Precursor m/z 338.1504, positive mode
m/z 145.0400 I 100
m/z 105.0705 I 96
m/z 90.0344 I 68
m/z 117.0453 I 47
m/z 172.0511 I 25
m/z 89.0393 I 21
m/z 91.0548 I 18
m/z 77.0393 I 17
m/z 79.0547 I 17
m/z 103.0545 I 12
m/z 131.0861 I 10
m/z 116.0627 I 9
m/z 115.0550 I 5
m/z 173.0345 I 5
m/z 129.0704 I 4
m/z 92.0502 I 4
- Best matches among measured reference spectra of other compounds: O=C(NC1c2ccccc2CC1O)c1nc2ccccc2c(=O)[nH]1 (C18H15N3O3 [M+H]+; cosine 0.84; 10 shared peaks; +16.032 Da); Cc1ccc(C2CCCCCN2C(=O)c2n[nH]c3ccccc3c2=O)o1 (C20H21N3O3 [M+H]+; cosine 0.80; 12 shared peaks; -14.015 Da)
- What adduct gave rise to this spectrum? [M+H]+
- Which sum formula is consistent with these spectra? C19H19N3O3
- SMILES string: Cc1cccc(CC(CO)NC(=O)c2n[nH]c3ccccc3c2=O)c1
- Which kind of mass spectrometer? Bruker timsTOF Pro 2
- CE: 60 eV
- Collision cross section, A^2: 180.2
